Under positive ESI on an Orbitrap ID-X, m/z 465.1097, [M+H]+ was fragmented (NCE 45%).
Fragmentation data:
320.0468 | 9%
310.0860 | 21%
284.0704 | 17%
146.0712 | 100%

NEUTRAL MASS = 464.1031
FORMULA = C22H18Cl2N8
FRAGMENTS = 310.0860 C16H13ClN5+, 284.0704 C14H11ClN5+, 146.0712 C8H8N3+
CLASS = Pyrimidines and pyrimidine derivatives
SMILES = Cc1cnc(-c2cnc(NCCNc3ccc(C#N)cn3)nc2-c2ccc(Cl)cc2Cl)[nH]1
